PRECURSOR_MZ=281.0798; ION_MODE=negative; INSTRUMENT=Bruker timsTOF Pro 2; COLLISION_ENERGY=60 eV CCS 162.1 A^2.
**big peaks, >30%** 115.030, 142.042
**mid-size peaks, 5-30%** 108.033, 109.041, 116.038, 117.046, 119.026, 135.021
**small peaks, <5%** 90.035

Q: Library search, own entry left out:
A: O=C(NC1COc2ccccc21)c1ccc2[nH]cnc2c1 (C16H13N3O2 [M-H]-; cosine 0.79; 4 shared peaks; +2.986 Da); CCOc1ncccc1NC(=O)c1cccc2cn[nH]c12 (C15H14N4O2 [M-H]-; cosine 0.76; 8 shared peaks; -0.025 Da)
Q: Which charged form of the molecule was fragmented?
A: [M-H]-
Q: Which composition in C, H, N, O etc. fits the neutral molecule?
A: C13H10N6O2
Q: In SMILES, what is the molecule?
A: c1(-n2cnnn2)cccc(C(=O)Nc2cnccc2O)c1
Q: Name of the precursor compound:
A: N-(4-hydroxypyridin-3-yl)-3-(1H-1,2,3,4-tetrazol-1-yl)benzamide
